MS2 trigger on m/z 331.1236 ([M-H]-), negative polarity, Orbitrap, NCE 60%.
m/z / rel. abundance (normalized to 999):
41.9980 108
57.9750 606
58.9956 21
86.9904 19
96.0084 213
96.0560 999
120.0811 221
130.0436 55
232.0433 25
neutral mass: 332.1307
precursor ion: C16H19N4O2S-
fragments: 57.9750 CNS-; 41.9980 CNO-
diagnostic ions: 41.9980 = cyanate
formula: C16H20N4O2S
rdbe: 9
groups: amide; thioether; benzene ring
smiles: CC(C)=NNC1=NC(=O)C(CC(=O)Nc2cc(C)cc(C)c2)S1
